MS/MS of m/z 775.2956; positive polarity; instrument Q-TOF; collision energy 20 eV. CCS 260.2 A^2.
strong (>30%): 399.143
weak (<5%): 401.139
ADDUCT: [2M+Na]+
NEUTRAL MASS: 376.1535
FORMULA: C21H20N4O3
FRAGMENTS: 399.143 C21H20N4NaO3+
